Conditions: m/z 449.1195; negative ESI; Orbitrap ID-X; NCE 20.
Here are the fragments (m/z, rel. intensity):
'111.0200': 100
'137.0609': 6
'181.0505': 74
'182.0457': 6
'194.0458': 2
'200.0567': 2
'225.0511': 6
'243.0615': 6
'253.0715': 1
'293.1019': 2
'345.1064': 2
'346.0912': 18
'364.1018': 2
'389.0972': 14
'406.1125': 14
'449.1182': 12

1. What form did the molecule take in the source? [M-H]-
2. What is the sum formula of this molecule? C20H22N2O10
3. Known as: kipukasin B
4. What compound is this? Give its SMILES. COc1cc(O)cc(C)c1C(=O)OC1C(CO)OC(n2ccc(=O)[nH]c2=O)C1OC(C)=O
